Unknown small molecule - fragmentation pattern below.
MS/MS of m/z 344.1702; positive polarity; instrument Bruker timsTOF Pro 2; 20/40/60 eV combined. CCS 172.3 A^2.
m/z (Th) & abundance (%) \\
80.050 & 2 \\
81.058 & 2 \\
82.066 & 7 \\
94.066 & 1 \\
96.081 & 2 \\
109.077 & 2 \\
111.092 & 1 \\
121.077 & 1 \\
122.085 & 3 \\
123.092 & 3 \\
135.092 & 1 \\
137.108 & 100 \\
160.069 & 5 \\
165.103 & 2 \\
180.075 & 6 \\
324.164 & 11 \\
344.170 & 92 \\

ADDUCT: [M+H]+
FORMULA: C15H20F3N5O
SMILES: Cc1nn(C)c(C)c1C(C)C(=O)Nc1c(C)c(C(F)(F)F)nn1C
